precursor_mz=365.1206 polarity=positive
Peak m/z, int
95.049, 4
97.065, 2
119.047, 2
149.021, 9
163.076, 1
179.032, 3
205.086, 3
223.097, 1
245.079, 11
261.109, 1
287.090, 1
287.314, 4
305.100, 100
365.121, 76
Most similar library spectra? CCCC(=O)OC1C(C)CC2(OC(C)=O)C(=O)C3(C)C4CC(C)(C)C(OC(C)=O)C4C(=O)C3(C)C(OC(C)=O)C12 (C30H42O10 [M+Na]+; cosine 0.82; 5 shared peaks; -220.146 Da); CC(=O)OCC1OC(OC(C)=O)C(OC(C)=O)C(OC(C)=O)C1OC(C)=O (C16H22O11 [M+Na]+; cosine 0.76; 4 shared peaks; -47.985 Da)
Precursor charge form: [M+Na]+
Formulas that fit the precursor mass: C18H19FN4S (-0.2 ppm), C16H22O8 (-0.3 ppm), C13H22F3N2O3P (-1.9 ppm), C7H19ClF4N8O (+2.1 ppm), C20H20ClFN2 (+4.3 ppm); 35 CHNOPSFCl formulas within 5 ppm
What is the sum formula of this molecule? C16H22O8
Give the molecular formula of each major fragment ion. 305.100 C14H18NaO6+, 245.079 C12H14NaO4+, 205.086 C12H13O3+, 149.021 C6H6NaO3+, 95.049 C6H7O+
Best-matching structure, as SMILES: CC(=O)OC(C)C(C=CC(O)C(O)C1CC=CC(=O)O1)OC(C)=O
The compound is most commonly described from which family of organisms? Lamiaceae
Which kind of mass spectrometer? Orbitrap ID-X
Collision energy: NCE 20
